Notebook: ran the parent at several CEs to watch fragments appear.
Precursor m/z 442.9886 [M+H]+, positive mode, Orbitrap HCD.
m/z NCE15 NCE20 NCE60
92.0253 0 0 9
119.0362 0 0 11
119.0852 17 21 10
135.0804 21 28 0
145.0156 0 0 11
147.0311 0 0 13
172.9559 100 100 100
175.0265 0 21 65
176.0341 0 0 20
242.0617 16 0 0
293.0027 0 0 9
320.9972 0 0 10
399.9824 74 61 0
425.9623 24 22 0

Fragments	425.9623 C17H10Cl2NO6S+; 399.9824 C16H12Cl2NO5S+; 176.0341 C9H6NO3+; 172.9559 C7H3Cl2O+
Formula	C17H12Cl2N2O6S
Smiles	CS(=O)(=O)Oc1ccc2c(NC(N)=O)c(C(=O)c3ccc(Cl)cc3Cl)oc2c1
Name	Lirimilast
